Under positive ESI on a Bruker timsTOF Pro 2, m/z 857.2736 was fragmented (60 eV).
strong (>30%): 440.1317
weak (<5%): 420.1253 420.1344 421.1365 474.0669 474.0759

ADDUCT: [2M+Na]+
NEUTRAL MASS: 417.1413
FORMULA: C20H18F3N5O2
